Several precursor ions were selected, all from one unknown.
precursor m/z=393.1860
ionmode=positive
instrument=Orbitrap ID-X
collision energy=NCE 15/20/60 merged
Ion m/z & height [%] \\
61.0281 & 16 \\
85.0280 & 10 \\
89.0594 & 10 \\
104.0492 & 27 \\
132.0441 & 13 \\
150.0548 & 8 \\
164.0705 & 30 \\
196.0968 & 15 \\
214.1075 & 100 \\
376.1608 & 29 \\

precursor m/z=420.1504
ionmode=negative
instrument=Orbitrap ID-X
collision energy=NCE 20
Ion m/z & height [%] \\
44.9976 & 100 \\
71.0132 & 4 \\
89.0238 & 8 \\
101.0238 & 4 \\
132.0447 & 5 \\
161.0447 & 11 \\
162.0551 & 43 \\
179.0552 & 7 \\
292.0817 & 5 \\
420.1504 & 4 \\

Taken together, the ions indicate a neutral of 375.1522 from 393.1860 as [M+NH4]+; 375.1522 from 420.1504 as [M+HCOO]-.
FORMULA: C16H25NO9
FRAGMENTS: from the [M+HCOO]- precursor, 179.0552 C6H11O6-; 162.0551 C9H8NO2-; 161.0447 C6H9O5-; 89.0238 C3H5O3-; 44.9976 CHO2-
CLASS: Organooxygen compounds
NAME: Simmondsin
SMILES: COC1CC(OC2OC(CO)C(O)C(O)C2O)C(=CC#N)C(O)C1OC
REPORTED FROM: Simmondsia chinensis
